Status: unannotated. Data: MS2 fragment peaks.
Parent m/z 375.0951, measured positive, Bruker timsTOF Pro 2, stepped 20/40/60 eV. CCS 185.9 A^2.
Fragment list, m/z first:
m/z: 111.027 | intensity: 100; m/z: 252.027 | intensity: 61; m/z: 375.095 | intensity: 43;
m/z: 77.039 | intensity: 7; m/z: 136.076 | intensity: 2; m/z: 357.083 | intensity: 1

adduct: [M+H]+
neutral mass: 374.0871
precursor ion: C17H19N4O2S2+
fragments: 252.027 C10H10N3OS2+, 111.027 C6H7S+, 77.039 C6H5+
diagnostic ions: 77.039 = phenyl
formula: C17H18N4O2S2
rdbe: 11
groups: amide, methoxy, thioether, benzene ring, thiophene
smiles: c1ccsc1CCn1cnnc1SCC(=O)Nc1cccc(OC)c1
